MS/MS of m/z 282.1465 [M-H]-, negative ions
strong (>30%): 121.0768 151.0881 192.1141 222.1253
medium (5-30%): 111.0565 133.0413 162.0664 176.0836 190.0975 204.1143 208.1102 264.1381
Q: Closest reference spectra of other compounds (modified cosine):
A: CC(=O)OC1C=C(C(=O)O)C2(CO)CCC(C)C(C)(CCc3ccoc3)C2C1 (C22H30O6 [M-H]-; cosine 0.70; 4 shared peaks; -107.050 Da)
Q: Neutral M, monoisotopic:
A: 283.1532
Q: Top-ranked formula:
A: C13H21N3O4
Q: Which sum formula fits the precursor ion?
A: C13H20N3O4-
Q: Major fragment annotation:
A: 222.1253 C11H16N3O2-; 208.1102 C10H14N3O2-; 204.1143 C11H14N3O-; 192.1141 C10H14N3O-; 190.0975 C10H12N3O-; 151.0881 C8H11N2O-; 133.0413 C7H5N2O-; 121.0768 C7H9N2-
Q: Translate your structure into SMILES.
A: CN(CC(O)CO)C(=O)c1c[nH]nc1C1CCOCC1
Q: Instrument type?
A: Bruker timsTOF Pro 2
Q: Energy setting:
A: 40 eV
Q: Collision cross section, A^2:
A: 168.9
